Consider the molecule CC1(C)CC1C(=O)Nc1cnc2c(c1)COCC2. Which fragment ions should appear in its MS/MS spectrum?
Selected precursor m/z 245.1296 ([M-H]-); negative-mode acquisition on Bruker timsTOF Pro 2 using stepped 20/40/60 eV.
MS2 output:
119.062:742 149.072:935 245.129:999
